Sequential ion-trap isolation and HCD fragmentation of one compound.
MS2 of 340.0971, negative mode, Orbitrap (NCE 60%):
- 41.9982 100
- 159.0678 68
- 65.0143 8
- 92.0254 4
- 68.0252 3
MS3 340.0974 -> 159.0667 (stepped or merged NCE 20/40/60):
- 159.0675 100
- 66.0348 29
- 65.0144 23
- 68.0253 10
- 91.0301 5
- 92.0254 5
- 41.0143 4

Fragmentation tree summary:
C17H15ClN5O- -(C9H8ClNO)-> C8H7N4-
What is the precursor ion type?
[M-H]-
Based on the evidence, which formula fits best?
C17H16ClN5O
Any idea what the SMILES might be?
O=C(NCCNc1cc(-n2cccc2)ncn1)c1ccccc1Cl
